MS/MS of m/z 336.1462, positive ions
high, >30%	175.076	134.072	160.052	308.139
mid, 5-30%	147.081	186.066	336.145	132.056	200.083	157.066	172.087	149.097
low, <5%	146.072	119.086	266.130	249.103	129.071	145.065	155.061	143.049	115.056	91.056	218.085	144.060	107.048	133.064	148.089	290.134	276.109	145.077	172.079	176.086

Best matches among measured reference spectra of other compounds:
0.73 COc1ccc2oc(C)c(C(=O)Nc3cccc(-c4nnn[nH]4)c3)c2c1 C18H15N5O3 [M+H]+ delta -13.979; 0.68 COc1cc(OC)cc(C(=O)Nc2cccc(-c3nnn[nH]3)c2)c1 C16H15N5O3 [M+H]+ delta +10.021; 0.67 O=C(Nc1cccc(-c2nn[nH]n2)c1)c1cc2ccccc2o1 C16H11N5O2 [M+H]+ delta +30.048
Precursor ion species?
[M+H]+
What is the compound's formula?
C18H17N5O2
Exercise: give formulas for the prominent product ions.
175.076 C11H11O2+; 157.066 C11H9O+; 147.081 C10H11O+
In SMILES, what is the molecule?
COc1cccc(C2CC2C(=O)Nc2cccc(-n3cnnn3)c2)c1
Known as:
2-(3-methoxyphenyl)-N-[3-(1H-1,2,3,4-tetrazol-1-yl)phenyl]cyclopropane-1-carboxamide
MS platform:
Bruker timsTOF Pro 2
Collision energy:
20 eV
CCS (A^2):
176.9
